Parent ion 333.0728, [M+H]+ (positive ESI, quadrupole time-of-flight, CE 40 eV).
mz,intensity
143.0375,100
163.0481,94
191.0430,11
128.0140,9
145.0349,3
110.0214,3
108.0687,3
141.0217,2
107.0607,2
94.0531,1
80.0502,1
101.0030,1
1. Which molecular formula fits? C13H12ClF3N4O
2. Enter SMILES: C(C(=O)N(C)c1ccc(Cl)cn1)c1ccn(CC(F)(F)F)n1
3. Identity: N-(5-chloropyridin-2-yl)-N-methyl-2-[1-(2,2,2-trifluoroethyl)-1H-pyrazol-3-yl]acetamide
